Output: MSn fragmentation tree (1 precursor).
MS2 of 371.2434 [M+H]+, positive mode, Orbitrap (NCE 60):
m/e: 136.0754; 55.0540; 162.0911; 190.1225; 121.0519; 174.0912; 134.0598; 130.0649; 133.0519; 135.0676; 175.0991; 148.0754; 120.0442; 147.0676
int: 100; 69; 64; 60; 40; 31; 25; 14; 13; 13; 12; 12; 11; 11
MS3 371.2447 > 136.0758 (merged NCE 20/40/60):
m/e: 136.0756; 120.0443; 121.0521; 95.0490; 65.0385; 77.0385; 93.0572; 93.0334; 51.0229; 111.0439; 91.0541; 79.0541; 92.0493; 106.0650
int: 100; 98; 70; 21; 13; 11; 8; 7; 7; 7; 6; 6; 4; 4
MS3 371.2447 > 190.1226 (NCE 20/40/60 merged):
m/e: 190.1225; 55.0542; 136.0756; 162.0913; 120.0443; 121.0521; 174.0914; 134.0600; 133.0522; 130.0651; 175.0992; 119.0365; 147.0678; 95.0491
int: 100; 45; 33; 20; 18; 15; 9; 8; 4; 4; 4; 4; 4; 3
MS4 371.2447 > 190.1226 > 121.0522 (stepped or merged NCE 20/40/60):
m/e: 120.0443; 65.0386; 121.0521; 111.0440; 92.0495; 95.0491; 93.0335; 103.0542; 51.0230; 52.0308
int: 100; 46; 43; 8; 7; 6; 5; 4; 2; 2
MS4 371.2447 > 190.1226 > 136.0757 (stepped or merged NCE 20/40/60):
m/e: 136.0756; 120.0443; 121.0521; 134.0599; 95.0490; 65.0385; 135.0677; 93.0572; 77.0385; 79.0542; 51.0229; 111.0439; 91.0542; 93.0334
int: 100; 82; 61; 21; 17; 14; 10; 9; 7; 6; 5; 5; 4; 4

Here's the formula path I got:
C21H31N4O2+ -(C13H21N3O)-> C8H10NO+
C21H31N4O2+ -(C9H15N3O)-> C12H16NO+ -(C5H9)-> C7H7NO+
C21H31N4O2+ -(C9H15N3O)-> C12H16NO+ -(C4H6)-> C8H10NO+
{"formula": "C21H30N4O2", "smiles": "COc1ccccc1N1CCC(NC2CC(Cn3cccn3)CC2O)CC1"}
